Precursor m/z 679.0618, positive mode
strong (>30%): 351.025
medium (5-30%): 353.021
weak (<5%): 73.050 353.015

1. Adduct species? [2M+Na]+
2. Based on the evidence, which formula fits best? C13H13FN2O3S2
3. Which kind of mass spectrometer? Bruker timsTOF Pro 2
4. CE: stepped 20/40/60 eV
5. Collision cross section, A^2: 236.9
